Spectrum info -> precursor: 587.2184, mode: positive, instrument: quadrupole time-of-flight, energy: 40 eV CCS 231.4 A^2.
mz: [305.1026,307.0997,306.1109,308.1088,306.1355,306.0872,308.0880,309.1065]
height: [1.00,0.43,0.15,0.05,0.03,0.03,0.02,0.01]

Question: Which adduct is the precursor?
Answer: [2M+Na]+
Question: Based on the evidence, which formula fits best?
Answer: C14H19ClN2O2
